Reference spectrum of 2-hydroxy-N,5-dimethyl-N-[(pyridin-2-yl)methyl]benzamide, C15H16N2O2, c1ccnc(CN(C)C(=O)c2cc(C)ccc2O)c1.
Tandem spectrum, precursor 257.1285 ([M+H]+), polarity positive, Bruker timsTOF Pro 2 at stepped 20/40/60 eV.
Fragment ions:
77.0396	0.15
79.0550	0.05
80.0505	0.15
92.0503	0.23
107.0501	0.13
123.0926	1.00
135.0453	0.46
257.1293	0.02
